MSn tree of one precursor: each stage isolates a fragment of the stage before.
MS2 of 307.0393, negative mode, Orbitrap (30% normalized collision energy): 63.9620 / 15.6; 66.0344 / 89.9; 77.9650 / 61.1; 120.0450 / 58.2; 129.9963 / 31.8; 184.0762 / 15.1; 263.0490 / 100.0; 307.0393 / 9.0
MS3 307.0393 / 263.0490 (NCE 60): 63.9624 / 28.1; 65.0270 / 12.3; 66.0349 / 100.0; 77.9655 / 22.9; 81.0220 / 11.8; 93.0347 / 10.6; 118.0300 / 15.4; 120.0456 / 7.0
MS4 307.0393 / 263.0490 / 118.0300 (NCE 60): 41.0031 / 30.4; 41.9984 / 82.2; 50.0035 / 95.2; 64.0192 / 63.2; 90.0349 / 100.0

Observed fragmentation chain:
C13H11N2O5S-, minus CO2 gives C12H11N2O3S-, minus C5H7NO2S gives C7H4NO-
Selected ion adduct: [M-H]-
Elemental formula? C13H12N2O5S
Report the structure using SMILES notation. O=C(O)c1cc(S(=O)(=O)NC2COc3ccccc32)c[nH]1
